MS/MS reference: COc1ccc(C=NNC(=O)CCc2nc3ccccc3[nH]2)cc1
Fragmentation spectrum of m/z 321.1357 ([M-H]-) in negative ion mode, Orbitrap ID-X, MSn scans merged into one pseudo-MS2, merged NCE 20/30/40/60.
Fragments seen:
major (over 30%) | 117.0459 [C7H5N2-] 133.0406 [C7H5N2O-] 134.0484 [C7H6N2O-] 143.0614 [C9H7N2-] 171.0561 [C10H7N2O-]
moderate (5 to 30%) | 41.0031 [C2HO-] 93.0346 [C6H5O-] 123.0452 141.0459 [C9H5N2-] 149.0715 [C8H9N2O-] 188.0828 [C10H10N3O-] 321.1348 [C18H17N4O2-]
